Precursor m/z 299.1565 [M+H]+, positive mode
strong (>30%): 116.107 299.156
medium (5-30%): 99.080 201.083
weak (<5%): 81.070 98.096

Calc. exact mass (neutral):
298.1493
Neutral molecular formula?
C15H20F2N2O2
Anyone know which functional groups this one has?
urea, benzene ring
Give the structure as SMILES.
CC1(C)OCCC1NC(=O)NCc1ccc(C(F)F)cc1
Instrument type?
Orbitrap ID-X
Energy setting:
NCE 20%
